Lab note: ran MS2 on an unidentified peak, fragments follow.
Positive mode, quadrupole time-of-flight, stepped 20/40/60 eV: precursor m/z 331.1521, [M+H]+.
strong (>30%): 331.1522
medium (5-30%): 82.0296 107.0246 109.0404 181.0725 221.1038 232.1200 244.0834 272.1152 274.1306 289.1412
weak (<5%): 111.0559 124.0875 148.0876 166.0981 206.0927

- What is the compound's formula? C15H18N6O3
- Which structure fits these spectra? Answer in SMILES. Cc1nc(C2CCCN(c3c(C#N)c(=O)n(C)c(=O)n3C)C2)no1
